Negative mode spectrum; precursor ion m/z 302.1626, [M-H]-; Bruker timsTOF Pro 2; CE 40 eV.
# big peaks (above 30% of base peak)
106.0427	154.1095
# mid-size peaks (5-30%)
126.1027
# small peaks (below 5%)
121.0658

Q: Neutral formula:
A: C15H21N5O2
Q: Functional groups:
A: amide; methoxy; benzene ring
Q: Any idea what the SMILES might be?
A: COc1ccc(CC(=O)N(Cc2nnn[nH]2)CC(C)C)cc1
